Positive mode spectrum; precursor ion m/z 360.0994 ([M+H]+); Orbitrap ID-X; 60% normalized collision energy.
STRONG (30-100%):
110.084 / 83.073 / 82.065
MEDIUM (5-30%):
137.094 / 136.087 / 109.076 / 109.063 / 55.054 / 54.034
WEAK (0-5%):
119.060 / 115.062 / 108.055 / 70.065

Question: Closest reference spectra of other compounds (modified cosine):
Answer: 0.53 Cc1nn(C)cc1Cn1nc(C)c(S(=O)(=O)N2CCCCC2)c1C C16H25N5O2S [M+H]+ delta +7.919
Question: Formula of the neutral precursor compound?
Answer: C15H16F3N3O2S
Question: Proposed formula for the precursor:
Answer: C15H17F3N3O2S+
Question: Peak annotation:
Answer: 137.094 C7H11N3+, 136.087 C7H10N3+, 110.084 C6H10N2+, 109.076 C6H9N2+, 55.054 C4H7+
Question: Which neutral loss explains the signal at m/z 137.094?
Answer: C8H6F3O2S
Question: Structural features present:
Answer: sulfonamide, benzene ring, pyrazole, trifluoromethyl
Question: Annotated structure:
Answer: c1(S(=O)(=O)Nc2cnn3c2CCCC3)ccc(CC(F)(F)F)cc1
